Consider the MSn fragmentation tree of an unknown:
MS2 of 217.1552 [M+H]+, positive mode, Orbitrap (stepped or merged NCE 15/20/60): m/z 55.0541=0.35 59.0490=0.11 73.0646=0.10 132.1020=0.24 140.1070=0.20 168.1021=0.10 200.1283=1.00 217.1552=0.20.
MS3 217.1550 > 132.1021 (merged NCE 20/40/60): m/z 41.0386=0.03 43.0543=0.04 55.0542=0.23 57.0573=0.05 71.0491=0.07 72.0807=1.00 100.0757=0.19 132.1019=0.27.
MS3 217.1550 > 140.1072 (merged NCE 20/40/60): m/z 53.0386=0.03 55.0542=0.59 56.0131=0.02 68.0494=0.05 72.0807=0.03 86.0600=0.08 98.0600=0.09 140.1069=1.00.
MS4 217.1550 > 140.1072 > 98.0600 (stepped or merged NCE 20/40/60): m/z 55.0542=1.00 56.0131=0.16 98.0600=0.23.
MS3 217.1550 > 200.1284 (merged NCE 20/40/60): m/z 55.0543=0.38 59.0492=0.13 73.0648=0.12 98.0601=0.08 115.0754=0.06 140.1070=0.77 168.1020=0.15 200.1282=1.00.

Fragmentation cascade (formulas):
C10H21N2O3+ -(C4H7NO)-> C6H14NO2+
C10H21N2O3+ -(C2H7NO2)-> C8H14NO+ -(C3H6)-> C5H8NO+
C10H21N2O3+ -(H3N)-> C10H18NO3+
Which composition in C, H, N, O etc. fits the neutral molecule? C10H20N2O3. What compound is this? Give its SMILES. COC(=O)C(C)(C)CNC(=O)CCCN.
